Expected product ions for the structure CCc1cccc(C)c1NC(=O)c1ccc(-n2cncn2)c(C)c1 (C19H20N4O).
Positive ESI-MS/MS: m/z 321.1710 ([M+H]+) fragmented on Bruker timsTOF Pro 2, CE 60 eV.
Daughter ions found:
- +++ (>30%): 104.050 [C7H6N+], 131.061, 159.070, 77.039 [C6H5+]
- ++ (5-30%): 89.039 [C7H5+], 78.034, 132.045 [C8H6NO+], 90.046 [C7H6+], 91.054 [C7H7+], 186.067 [C10H8N3O+], 158.072 [C9H8N3+], 118.041
